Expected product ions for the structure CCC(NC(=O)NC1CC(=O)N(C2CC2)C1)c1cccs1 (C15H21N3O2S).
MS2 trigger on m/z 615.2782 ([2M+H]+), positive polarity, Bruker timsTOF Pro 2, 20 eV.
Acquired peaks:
308.1430,100 = C15H22N3O2S+
184.1090,9 = C8H14N3O2+
125.0431,2 = C7H9S+
Collision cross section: 238.7
